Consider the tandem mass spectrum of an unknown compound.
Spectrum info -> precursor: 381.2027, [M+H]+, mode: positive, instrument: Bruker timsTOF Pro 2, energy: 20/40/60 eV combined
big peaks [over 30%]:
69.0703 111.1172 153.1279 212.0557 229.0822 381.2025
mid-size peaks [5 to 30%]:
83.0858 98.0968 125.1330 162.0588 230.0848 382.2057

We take [M+H]+, so the intact neutral weighs 381.2027 - 1.0073 = 380.1954 Da.
Candidates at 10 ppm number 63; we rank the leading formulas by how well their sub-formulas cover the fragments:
C15H24F4N6O +1.7 ppm, 93%
C17H30F2N2O3S +2.4 ppm, 93%
C19H28N2O6 +1.8 ppm, 87%
C14H29ClN6O4 +4.1 ppm, 87%
C13H29N6O5P +4.5 ppm, 77%
Candidates C17H30F2N2O3S and C15H24F4N6O share identical fragment coverage; final call C17H30F2N2O3S (+2.4 ppm, RDBE 3).
Assigned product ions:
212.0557 C7H12F2NO2S+, loss of C10H19NO
162.0588 C6H12NO2S+, loss of C11H19F2NO
153.1279 C10H17O+, loss of C7H14F2N2O2S
125.1330 C9H17+, loss of C8H14F2N2O3S
111.1172 C8H15+, loss of C9H16F2N2O3S
98.0968 C6H12N+, loss of C11H19F2NO3S
83.0858 C6H11+, loss of C11H20F2N2O3S
69.0703 C5H9+, loss of C12H22F2N2O3S
Annotation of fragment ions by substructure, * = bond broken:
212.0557 *CC1CCN(S(=O)(=O)C(F)F)CC1
162.0588 *CC1CCN(S(*)(=O)=O)CC1
153.1279 *C(=O)CC1CCCCC1(C)C
125.1330 *CC1CCCCC1(C)C
In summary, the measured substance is CC1(C)CCCCC1CC(=O)NCC1CCN(S(=O)(=O)C(F)F)CC1, of composition C17H30F2N2O3S.
